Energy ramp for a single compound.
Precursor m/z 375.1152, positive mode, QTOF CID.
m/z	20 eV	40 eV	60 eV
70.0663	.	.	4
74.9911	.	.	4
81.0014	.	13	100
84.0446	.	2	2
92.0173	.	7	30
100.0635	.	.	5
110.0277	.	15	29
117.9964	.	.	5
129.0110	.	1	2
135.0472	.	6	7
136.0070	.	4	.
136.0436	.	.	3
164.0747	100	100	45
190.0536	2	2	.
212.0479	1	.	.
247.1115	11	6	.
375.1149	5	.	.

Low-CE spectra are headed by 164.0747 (C6H14NO2S+); high-CE spectra are headed by 81.0014 (CH5O2S+).
{"adduct": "[M+H]+", "fragments": "247.1115 C10H19N2O3S+; 164.0747 C6H14NO2S+; 92.0173 C2H6NOS+; 81.0014 CH5O2S+", "formula": "C16H23ClN2O4S", "smiles": "CC(CNC(=O)N1CCS(=O)(=O)CCC1C)Oc1ccc(Cl)cc1", "name": "N-[2-(4-chlorophenoxy)propyl]-5-methyl-1,1-dioxo-1lambda6,4-thiazepane-4-carboxamide"}
